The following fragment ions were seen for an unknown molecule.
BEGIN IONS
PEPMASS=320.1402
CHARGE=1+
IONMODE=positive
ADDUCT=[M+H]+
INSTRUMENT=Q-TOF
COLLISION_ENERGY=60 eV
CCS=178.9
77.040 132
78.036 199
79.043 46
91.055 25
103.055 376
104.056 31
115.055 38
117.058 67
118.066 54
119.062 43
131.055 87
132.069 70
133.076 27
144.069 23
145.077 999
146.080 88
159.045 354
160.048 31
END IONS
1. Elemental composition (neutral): C19H17N3O2
2. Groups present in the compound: amide, benzene ring, pyridine, furan, imidazole
3. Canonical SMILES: Cc1c(C(=O)NCCc2cn3ccccc3n2)oc2ccccc12
4. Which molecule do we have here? N-(2-{imidazo[1,2-a]pyridin-2-yl}ethyl)-3-methyl-1-benzofuran-2-carboxamide
